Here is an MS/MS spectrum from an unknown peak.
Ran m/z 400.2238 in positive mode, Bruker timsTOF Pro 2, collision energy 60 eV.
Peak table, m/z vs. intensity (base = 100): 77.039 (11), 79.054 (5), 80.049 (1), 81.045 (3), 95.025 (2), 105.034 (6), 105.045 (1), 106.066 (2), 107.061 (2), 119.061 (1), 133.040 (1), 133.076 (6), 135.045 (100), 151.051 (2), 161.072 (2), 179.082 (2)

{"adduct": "[M+H]+", "formula": "C22H29N3O4", "groups": "amide, benzene ring, pyrazole", "smiles": "c1cnn(C(C)C)c1C1OCCCC1C(=O)N(CC)Cc1ccc2c(c1)OCO2"}
